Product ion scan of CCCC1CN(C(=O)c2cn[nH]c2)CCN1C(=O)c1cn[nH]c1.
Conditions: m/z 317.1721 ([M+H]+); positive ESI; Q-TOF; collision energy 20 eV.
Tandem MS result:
**Major [above 30% of base peak]** 223.156 [C11H19N4O+]
**Moderate [5-30%]** 95.024 [C4H3N2O+] 129.139 [C7H17N2+] 138.067 [C6H8N3O+] 317.173 [C15H21N6O2+]
**Minor [below 5%]** 180.115 [C9H14N3O+]
